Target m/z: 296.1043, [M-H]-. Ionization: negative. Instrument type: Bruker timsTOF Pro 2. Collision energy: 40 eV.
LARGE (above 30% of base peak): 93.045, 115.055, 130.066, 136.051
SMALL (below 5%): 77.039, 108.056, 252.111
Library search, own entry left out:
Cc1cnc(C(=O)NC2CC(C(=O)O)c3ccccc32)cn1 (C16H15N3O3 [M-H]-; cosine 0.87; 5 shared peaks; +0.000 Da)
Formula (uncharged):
C16H15N3O3
How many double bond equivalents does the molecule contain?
11
Please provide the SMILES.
Cc1cc(C(=O)NC2CC(C(=O)O)c3ccccc32)ncn1
Proposed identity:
3-(6-methylpyrimidine-4-amido)-2,3-dihydro-1H-indene-1-carboxylic acid
